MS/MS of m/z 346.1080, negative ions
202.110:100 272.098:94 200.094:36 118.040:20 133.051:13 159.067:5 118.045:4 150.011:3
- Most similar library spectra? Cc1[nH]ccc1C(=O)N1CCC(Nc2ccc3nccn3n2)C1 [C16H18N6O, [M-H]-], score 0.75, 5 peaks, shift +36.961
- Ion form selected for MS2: [M+HCOO]-
- Based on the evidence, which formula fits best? C13H15N7S
- Count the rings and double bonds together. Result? 10
- Structure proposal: c1cn2nc(NC3CCN(Cc4csnn4)C3)ccc2n1
- Which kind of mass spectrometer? Bruker timsTOF Pro 2
- Energy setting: 20/40/60 eV combined
- CCS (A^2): 180.1
